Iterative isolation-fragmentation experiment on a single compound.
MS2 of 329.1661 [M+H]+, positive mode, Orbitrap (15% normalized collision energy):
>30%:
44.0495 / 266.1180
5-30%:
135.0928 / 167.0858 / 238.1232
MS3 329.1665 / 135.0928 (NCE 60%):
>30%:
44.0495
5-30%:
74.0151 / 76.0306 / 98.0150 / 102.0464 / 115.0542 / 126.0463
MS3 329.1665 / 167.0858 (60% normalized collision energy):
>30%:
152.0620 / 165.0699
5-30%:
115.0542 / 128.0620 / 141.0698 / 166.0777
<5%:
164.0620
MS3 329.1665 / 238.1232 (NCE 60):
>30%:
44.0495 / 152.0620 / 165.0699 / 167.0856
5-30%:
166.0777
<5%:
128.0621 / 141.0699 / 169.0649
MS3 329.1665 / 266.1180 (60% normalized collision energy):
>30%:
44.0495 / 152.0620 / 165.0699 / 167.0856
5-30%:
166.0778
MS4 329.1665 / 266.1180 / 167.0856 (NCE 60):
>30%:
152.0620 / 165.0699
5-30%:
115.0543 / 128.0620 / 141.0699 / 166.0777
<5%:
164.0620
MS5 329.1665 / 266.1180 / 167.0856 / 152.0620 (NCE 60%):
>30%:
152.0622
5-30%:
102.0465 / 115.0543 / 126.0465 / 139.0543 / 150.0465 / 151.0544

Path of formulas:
C19H22FN2O2+, minus C14H10O gives C5H12FN2O+
C19H22FN2O2+, minus C6H11FN2O2 gives C13H11+
C19H22FN2O2+, minus C3H6FNO gives C16H16NO+
C19H22FN2O2+, minus C2H6FN gives C17H16NO2+, minus C4H5NO2 gives C13H11+, minus CH3 gives C12H8+
Formula	C19H21FN2O2
Smiles	CC(NC(=O)C(c1ccccc1)c1ccccc1)C(=O)NCCF
